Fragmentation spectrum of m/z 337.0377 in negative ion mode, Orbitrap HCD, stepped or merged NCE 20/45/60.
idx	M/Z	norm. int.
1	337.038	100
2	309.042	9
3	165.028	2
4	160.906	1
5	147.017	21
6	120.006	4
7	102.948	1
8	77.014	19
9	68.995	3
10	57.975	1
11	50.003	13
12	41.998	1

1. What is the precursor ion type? [M-H]-
2. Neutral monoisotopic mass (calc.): 338.0449
3. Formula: C14H9F3N4OS
4. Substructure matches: amide; benzene ring; thiazole; pyrimidine; trifluoromethyl
5. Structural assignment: Cc1cccc2sc(NC(=O)c3nccc(C(F)(F)F)n3)nc12
